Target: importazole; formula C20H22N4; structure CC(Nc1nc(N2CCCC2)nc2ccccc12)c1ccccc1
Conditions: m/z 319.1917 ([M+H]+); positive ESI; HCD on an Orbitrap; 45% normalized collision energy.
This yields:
#m/e;I
105.0695;25
173.0825;3
213.1140;5
215.1294;100
319.1929;5
